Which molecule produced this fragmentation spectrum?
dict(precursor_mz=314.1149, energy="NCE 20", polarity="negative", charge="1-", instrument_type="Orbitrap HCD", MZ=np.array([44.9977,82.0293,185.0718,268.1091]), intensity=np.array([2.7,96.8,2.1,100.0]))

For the [M+HCOO]- case the neutral comes to 314.1149 - 44.9982 = 269.1167 Da.
Taking C15H15N3O2 from the 9 candidates at 5 ppm (+1.0 ppm error, RDBE 10).
Assign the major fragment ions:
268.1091 C15H14N3O2-, loss of formic acid from the adduct (CH2O2)
82.0293 C4H4NO-, loss of C12H12N2O3
Product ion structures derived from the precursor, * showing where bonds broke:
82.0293 *c1cc(C)on1
In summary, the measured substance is Cc1ccc2[nH]c(C(=O)NCc3cc(C)on3)cc2c1, of composition C15H15N3O2.
